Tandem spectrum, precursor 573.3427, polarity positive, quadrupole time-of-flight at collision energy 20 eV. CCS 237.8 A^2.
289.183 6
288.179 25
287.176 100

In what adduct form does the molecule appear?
[2M+H]+
Mass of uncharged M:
286.1681
Suggest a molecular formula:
C17H22N2O2
Peak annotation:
287.176 C17H23N2O2+
How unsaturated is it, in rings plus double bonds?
8
